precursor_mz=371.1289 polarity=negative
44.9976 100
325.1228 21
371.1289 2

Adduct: [M+HCOO]-
Candidate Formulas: C15H20ClFN4O (-0.8 ppm), C15H22N2O4S (+2.1 ppm), C14H27ClO4S (-3.6 ppm); 28 CHNOPSFCl formulas within 5 ppm
Formula: C15H22N2O4S
Precursor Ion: C16H23N2O6S-
Fragments: 325.1228 C15H21N2O4S-
Rdbe: 6
Groups: amide; methoxy; sulfonamide; benzene ring; piperidine
Smiles: COc1ccc(CNC(=O)C2CCN(S(C)(=O)=O)CC2)cc1
Instrument: Orbitrap ID-X
Collision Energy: 15% (normalized)
